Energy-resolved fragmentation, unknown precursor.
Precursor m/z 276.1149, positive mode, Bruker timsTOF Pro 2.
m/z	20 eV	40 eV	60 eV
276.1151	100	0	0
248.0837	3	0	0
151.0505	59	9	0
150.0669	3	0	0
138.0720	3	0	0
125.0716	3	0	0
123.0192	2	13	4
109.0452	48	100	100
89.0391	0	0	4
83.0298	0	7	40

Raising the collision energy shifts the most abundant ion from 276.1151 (C14H15FN3O2+) to 109.0452 (C7H6F+).
Anyone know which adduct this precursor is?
[M+H]+
MolecularFormula:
C14H14FN3O2
Identify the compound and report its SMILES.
O=C(NCc1ccc(F)cc1)c1cnn2c1OCCC2
